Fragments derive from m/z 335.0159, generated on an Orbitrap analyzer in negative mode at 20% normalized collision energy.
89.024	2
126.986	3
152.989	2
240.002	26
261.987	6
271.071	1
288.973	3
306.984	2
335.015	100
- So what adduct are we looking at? [M-H]-
- Computed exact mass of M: 336.0238
- Formulas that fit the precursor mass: C14H12N2O4S2 (-2.0 ppm), C10H15ClF2O6S (-4.2 ppm), C7H9F4N4O5P (-4.4 ppm), C14H9FN2O5S (+4.6 ppm); 58 CHNOPSFCl formulas within 5 ppm
- Determine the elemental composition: C14H12N2O4S2
- Ion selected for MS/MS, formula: C14H11N2O4S2-
- Can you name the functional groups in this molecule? ester, amide, nitrile, thioether, furan, thiophene
- Enter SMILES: CCOC(=O)c1sc(NC(=O)c2ccco2)c(SC#N)c1C
